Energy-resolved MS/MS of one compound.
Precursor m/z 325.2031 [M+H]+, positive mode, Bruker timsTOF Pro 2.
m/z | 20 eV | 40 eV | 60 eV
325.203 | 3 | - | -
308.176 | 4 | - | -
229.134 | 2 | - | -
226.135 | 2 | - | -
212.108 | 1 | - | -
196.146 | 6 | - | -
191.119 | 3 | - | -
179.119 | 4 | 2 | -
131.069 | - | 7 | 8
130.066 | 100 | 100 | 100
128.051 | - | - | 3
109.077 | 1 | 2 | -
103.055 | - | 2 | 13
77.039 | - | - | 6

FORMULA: C19H24N4O
SMILES: CCn1cc(C2OCCCC2NCc2cccc3cc[nH]c23)cn1
